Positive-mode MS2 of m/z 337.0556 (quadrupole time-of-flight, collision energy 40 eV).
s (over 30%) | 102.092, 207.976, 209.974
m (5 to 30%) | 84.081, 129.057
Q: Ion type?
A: [M+H]+
Q: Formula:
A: C15H17BrN2O2
Q: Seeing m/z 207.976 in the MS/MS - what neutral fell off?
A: C6H11NO2
Q: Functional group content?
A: amide, alcohol, benzene ring, indole, aryl bromide
Q: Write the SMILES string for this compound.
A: O=C(Cc1c[nH]c2cccc(Br)c12)N(CCO)C1CC1
